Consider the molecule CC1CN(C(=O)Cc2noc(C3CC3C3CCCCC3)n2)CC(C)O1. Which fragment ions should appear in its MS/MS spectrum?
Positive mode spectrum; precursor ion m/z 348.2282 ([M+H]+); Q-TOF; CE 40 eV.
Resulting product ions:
mz <- c(98.0969, 116.1074, 91.0549, 198.1240, 84.0452, 153.1029, 142.0870, 252.1346)
intensity <- c(100, 59, 30, 22, 21, 21, 19, 19)
Ion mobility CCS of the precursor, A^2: 196.9
